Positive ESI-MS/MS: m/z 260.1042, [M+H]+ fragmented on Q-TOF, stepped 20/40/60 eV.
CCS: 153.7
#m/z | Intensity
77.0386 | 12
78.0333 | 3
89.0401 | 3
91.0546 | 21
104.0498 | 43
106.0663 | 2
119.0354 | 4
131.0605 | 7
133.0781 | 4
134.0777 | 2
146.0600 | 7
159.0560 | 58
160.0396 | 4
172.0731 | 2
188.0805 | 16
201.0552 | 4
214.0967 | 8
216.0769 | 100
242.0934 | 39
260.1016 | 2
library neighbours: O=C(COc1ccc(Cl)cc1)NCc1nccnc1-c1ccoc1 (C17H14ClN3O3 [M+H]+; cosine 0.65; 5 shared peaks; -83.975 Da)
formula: C13H13N3O3
diagnostic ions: 77.0386 = phenyl
smiles: C1(=O)NC(c2nc(-c3ccc(C)cc3)no2)C(C)O1
